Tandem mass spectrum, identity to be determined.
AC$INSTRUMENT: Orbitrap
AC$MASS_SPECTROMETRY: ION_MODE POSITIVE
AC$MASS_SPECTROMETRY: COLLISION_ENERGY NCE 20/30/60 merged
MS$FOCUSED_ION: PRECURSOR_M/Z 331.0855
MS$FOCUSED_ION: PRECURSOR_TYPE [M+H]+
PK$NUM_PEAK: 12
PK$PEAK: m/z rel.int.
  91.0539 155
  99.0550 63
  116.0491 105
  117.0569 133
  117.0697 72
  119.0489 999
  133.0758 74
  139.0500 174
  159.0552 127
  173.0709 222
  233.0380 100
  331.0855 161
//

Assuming [M+H]+, subtracting the adduct gives 331.0855 - 1.0073 = 330.0782 Da for the neutral.
Accurate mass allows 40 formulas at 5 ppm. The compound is C15H14N4O3S (-1.3 ppm, 11 rings plus double bonds).
Explaining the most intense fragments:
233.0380 C11H9N2O2S+, loss of C4H6N2O
159.0552 C9H7N2O+, loss of C6H8N2O2S
139.0500 C6H7N2O2+, loss of C9H8N2OS
133.0758 C8H9N2+, loss of C7H6N2O3S
99.0550 C4H7N2O+, loss of C11H8N2O2S
91.0539 C7H7+, loss of C8H8N4O3S
Possible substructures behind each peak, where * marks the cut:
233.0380 *C(=O)CSc1nnc(-c2ccccc2C)o1
159.0552 *c1nnc(-c2ccccc2C)o1
139.0500 *CC(=O)Nc1cc(C)on1
99.0550 *Nc1cc(C)on1
Compound: Cc1cc(NC(=O)CSc2nnc(-c3ccccc3C)o2)no1; Formula: C15H14N4O3S
